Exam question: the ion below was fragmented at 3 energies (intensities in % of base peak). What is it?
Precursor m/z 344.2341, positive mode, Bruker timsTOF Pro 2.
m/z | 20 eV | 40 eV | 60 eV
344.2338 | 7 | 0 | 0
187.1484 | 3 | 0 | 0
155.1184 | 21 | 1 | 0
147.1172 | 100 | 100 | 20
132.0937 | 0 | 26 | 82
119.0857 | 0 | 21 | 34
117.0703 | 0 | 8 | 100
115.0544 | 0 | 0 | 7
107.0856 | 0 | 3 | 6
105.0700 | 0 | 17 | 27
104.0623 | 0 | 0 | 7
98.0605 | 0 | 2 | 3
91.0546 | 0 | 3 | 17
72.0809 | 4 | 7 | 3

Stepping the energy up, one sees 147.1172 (C11H15+) lose its lead to 117.0703 (C9H9+).
Which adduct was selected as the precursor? [M+H]+. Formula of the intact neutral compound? C20H29N3O2. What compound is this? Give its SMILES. C1(N2CC(CNC(=O)NCc3ccc(C(C)(C)C)cc3)CC2=O)CC1.
